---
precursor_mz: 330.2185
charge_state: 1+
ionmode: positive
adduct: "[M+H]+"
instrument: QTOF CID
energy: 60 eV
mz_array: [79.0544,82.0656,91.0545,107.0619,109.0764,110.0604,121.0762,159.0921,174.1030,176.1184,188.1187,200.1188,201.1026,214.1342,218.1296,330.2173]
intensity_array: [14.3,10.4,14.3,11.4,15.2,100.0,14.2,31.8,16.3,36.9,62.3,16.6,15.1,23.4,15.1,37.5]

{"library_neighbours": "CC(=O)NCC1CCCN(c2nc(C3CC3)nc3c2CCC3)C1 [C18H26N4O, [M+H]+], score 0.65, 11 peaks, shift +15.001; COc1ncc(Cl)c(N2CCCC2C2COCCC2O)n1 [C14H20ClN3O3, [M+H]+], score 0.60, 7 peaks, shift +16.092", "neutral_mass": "329.2103", "formula": "C19H27N3O2", "precursor_ion": "C19H28N3O2+", "rdbe": "8", "groups": "alcohol; piperidine; pyrimidine", "smiles": "C1N(c2nc(C3CC3)nc3c2CCC3)CC(O)CC12CCOCC2"}
